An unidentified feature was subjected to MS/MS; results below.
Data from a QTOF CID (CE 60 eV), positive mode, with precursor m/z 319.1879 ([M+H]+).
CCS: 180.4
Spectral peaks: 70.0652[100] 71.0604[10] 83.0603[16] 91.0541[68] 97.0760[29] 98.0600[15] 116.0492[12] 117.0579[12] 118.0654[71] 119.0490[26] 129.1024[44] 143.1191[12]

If [M+H]+ is correct, the neutral compound is 319.1879 - 1.0073 = 318.1806 Da.
We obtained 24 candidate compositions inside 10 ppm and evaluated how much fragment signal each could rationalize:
C15H22N6O2 +0.6 ppm, 100%
C12H23FN6O3 -3.0 ppm, 74%
C13H27N4O3P -4.6 ppm, 74%
C13H21F3N6 +8.3 ppm, 94%
Discriminating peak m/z 143.1191: C15H22N6O2 explains as C7H15N2O+; C13H21F3N6 has no candidate.
The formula C15H22N6O2 best accounts for the observed fragments, at +0.6 ppm and RDBE 8.
Top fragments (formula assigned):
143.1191 C7H15N2O+, loss of C8H8N4O
129.1024 C6H13N2O+, loss of C9H10N4O
98.0600 C5H8NO+, loss of C10H15N5O
97.0760 C5H9N2+, loss of C10H14N4O2
91.0541 C7H7+, loss of C8H16N6O2
83.0603 C4H7N2+, loss of C11H16N4O2
71.0604 C3H7N2+, loss of C12H16N4O2
70.0652 C4H8N+, loss of C11H15N5O2
For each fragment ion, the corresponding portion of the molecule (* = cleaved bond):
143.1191 *CC(=O)N(C)CC(*)CNC
129.1024 *C(=O)N(C)CC(*)CNC
97.0760 *C(CNC)CN(*)C
91.0541 *c1ccc(C)cc1
We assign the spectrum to N-[2-hydroxy-3-(methylamino)propyl]-N-methyl-2-[5-(4-methylphenyl)-2H-1,2,3,4-tetrazol-2-yl]acetamide, formula C15H22N6O2, SMILES CNCC(O)CN(C)C(=O)Cn1nnc(-c2ccc(C)cc2)n1.
